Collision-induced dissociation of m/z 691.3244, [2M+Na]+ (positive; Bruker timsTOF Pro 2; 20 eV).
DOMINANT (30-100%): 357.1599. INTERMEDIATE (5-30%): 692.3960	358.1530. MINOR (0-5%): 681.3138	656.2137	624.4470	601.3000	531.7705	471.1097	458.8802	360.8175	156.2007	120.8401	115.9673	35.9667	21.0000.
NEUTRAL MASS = 334.1681
FORMULA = C21H22N2O2
